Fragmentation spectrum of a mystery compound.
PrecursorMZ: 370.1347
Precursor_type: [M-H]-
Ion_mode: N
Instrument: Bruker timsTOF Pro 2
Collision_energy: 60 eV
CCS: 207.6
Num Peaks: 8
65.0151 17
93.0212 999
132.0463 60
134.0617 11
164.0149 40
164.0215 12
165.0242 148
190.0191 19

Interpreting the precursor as [M-H]- gives M = 370.1347 + 1.0073, i.e. 371.1420 Da.
Within 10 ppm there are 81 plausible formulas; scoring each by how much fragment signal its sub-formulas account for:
C18H21N5O2S +1.0 ppm, 100%
C13H22ClN9S +3.3 ppm, 100%
C15H19F2N5O4 +3.9 ppm, 100%
Product-ion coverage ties C18H21N5O2S with C13H22ClN9S; formula assigned as C18H21N5O2S (+1.0 ppm, RDBE 11).
Peak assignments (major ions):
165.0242 C6H5N4S-, loss of C12H15NO2
132.0463 C8H6NO-, loss of C10H14N4OS
Q: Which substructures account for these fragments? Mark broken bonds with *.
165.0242 *c1sc(-c2nnc[nH]2)nc1C
132.0463 *NCc1ccc(O*)cc1C
Answer: C18H21N5O2S, CCCOc1ccc(CNC(=O)c2sc(-c3nnc[nH]3)nc2C)c(C)c1
